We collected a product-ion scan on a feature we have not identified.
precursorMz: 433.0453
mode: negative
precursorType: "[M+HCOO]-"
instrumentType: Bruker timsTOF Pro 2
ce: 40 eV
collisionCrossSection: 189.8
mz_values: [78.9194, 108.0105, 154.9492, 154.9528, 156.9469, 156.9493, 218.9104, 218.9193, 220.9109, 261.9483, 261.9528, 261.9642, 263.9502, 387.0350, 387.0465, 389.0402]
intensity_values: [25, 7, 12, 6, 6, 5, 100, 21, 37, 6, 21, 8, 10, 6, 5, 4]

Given [M+HCOO]-, one obtains M = 433.0453 - 44.9982 = 388.0471 Da.
Allowing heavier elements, C15H21BrN2O3S fits at +3.8 ppm (RDBE 6).
Fragment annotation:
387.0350 C15H20BrN2O3S-, loss of formic acid from the adduct (CH2O2)
261.9528 C8H9BrNO2S-, loss of C8H13NO3
218.9104 C6H4BrO2S-, loss of C10H18N2O3
154.9492 C6H4Br-, loss of C10H18N2O5S
78.9194 Br-, loss of C16H22N2O5S; bromide
Substructures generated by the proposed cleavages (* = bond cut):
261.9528 *c1ccc(Br)c(S(=O)(=O)N(C)C)c1
218.9104 *c1ccc(Br)c(S(*)(=O)=O)c1
154.9492 *c1ccc(Br)c(*)c1
It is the C15H21BrN2O3S compound drawn as CN(C)S(=O)(=O)c1cc(C(=O)NC2CCCCC2)ccc1Br.
